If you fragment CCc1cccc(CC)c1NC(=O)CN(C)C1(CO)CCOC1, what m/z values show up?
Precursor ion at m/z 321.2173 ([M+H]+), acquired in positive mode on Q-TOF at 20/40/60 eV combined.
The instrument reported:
(83.050 2) = C5H7O+
(86.061 2) = C4H8NO+
(101.060 4) = C5H9O2+
(101.084 4) = C5H11NO+
(105.070 5) = C8H9+
(144.103 69) = C7H14NO2+
(150.128 35) = C10H16N+
(221.165 31) = C13H21N2O+
(321.218 100) = C18H29N2O3+
